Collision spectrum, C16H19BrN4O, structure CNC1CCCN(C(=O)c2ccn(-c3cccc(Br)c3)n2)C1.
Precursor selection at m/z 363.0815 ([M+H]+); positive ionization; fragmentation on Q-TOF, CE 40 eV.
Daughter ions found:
mz,intensity,formula
332.0395,7,C15H15BrN3O+
266.9769,2,
248.9663,100,C10H6BrN2O+
142.0538,3,C9H6N2+
84.0813,6,C5H10N+
Ion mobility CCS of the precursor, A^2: 178.9
